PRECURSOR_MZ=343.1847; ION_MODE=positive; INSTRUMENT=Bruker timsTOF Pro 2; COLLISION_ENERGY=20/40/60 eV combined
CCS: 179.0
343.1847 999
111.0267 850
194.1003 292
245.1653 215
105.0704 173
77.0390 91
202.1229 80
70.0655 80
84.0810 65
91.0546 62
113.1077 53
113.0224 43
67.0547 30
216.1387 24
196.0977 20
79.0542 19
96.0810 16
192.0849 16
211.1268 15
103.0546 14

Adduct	[M+H]+
Candidate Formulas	C10H27N6O5P (-1.8 ppm), C20H26N2OS (+2.5 ppm), C13H31N2O4PS (+9.4 ppm), C9H24ClFN10O (-9.6 ppm); 45 CHNOPSFCl formulas within 10 ppm
Formula	C20H26N2OS
Precursor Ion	C20H27N2OS+
Fragments	245.1653 C15H21N2O+; 194.1003 C11H16NS+; 111.0267 C6H7S+; 105.0704 C8H9+; 77.0390 C6H5+
Groups	amide, tertiary amine, benzene ring, piperidine, thiophene
Smiles	O=C(CCc1ccccc1)NC1CCN(CCc2cccs2)CC1
